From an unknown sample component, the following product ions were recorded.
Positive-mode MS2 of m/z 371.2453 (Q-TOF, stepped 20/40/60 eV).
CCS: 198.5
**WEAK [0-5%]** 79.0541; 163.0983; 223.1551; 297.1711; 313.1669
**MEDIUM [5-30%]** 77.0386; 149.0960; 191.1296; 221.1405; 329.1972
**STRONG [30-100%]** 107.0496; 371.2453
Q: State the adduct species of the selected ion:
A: [M+H]+
Q: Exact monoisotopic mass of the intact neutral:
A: 370.2369
Q: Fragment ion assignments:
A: 329.1972 C18H25N4O2+; 221.1405 C11H17N4O+; 149.0960 C10H13O+; 107.0496 C7H7O+; 77.0386 C6H5+
Q: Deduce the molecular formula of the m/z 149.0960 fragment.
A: C10H13O+
Q: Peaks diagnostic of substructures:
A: 77.0386 = phenyl
Q: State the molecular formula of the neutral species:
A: C21H30N4O2
Q: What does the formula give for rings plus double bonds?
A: 9
Q: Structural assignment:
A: CC(C)Oc1cccc(CN(C)c2cc(N3CCCC(CO)C3)ncn2)c1
